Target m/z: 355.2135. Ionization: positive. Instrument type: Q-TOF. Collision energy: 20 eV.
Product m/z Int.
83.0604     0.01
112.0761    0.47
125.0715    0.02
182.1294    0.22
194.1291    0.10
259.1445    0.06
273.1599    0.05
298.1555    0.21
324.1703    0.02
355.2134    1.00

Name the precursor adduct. [M+H]+. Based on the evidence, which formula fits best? C20H26N4O2. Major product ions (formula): 298.1555 C17H20N3O2+, 259.1445 C15H19N2O2+, 194.1291 C10H16N3O+, 182.1294 C9H16N3O+, 112.0761 C6H10NO+. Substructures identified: amide; tertiary amine; benzene ring; morpholine; imidazole. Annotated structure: CN1CCOC(CNC(=O)C2(c3ccccc3)CC2)C1c1cncn1C.
